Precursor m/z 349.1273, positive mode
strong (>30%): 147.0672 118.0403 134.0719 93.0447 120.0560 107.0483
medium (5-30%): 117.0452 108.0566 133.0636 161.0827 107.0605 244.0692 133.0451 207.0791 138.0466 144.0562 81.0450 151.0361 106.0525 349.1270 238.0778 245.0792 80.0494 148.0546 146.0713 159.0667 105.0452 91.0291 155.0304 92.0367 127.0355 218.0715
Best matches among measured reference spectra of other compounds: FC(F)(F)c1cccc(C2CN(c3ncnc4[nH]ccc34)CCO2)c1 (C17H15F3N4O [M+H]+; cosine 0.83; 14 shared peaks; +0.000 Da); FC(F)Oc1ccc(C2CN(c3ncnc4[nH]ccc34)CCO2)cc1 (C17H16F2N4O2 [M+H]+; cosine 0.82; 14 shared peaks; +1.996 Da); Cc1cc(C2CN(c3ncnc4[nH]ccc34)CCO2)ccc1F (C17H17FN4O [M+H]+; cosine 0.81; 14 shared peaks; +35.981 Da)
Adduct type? [M+H]+
What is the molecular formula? C17H15F3N4O
Key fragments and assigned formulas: 120.0560 C6H6N3+, 118.0403 C6H4N3+, 107.0483 C7H7O+
Resolved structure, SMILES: FC(F)(F)c1ccccc1C1CN(c2ncnc3[nH]ccc23)CCO1
Name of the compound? 4-{7H-pyrrolo[2,3-d]pyrimidin-4-yl}-2-[2-(trifluoromethyl)phenyl]morpholine
Which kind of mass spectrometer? Bruker timsTOF Pro 2
Energy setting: 60 eV
Collision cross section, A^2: 176.9
